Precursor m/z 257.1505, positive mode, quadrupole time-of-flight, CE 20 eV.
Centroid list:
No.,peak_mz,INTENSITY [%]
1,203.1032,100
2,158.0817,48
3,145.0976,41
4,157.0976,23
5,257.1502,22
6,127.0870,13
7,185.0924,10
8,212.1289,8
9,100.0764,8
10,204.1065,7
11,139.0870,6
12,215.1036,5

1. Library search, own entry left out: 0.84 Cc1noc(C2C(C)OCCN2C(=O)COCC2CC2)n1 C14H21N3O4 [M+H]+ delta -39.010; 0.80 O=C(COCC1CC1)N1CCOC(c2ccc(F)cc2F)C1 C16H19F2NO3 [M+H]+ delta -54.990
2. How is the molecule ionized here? [M+H]+
3. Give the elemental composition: C12H20N2O4
4. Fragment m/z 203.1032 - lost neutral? C4H6
5. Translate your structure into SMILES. NC(=O)C1(O)CCCN(C(=O)COCC2CC2)C1
